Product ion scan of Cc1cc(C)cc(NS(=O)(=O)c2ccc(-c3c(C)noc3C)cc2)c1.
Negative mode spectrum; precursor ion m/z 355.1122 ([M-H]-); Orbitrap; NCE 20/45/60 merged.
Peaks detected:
- tall (> 30 %): 355.1122 [C19H19N2O3S-]
- medium (5–30 %): 119.0735 [C8H9N-] 120.0813 [C8H10N-] 171.0683 [C11H9NO-] 172.0762 [C11H10NO-] 222.1283 248.1316 276.1263 314.0853
- short (≤ 5 %): 119.0495 129.0578 [C9H7N-] 130.0656 [C9H8N-] 174.0555 220.1127 233.1078 286.0901
